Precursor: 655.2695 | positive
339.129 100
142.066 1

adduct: [2M+Na]+
formula: C15H19F3N2O2
smiles: c1cc(F)cc(F)c1C(CC)NC(=O)N1CC(F)CC1CO
name: N-[1-(2,4-difluorophenyl)propyl]-4-fluoro-2-(hydroxymethyl)pyrrolidine-1-carboxamide
instrument: Bruker timsTOF Pro 2
collision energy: 20/40/60 eV combined
ccs: 239.0
